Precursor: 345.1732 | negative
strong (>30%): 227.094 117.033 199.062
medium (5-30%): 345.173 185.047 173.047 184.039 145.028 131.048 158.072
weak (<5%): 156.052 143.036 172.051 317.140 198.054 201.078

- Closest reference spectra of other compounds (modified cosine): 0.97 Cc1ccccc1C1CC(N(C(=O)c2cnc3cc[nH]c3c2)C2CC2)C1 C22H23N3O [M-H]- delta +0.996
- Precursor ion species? [M-H]-
- Which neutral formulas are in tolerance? C21H22N4O (+3.2 ppm), C17H27FO6 (+3.8 ppm), C19H32Cl2O (-7.4 ppm); 42 CHNOPSFCl formulas within 10 ppm
- Which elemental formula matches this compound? C21H22N4O
- Assigned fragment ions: 227.094 C12H11N4O-, 199.062 C10H7N4O-, 185.047 C9H5N4O-, 184.039 C9H4N4O-, 173.047 C8H5N4O-, 145.028 C7H3N3O-, 143.036 C7H3N4-, 117.033 C8H5O-
- Structural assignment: c12cn[nH]c1cc(C(=O)N(C1CC1)C1CC(c3ccccc3C)C1)cn2
- Chemical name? N-cyclopropyl-N-[3-(2-methylphenyl)cyclobutyl]-1H-pyrazolo[4,3-b]pyridine-6-carboxamide
- Instrument: Bruker timsTOF Pro 2
- CE: 40 eV
- CCS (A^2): 195.9
